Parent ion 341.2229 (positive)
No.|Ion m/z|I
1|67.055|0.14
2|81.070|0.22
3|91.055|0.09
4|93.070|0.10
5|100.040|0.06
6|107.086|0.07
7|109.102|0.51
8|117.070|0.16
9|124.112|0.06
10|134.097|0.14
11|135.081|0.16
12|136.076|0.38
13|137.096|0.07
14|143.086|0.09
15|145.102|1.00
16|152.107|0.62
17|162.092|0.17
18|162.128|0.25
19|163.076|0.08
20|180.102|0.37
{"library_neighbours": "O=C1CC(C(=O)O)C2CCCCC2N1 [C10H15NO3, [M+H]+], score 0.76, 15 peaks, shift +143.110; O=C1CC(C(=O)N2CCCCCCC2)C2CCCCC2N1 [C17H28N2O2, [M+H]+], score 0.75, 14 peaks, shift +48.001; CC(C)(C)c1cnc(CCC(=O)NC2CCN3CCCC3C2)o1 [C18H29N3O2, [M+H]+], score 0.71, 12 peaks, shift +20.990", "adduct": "[M+H]+", "neutral_mass": "340.2151", "formula": "C21H28N2O2", "precursor_ion": "C21H29N2O2+", "smiles": "O=C1CC(C(=O)NCC2CCc3ccccc3C2)C2CCCCC2N1", "name": "2-oxo-N-[(1,2,3,4-tetrahydronaphthalen-2-yl)methyl]-decahydroquinoline-4-carboxamide", "instrument": "Bruker timsTOF Pro 2", "collision_energy": "40 eV", "ccs": "181.0"}
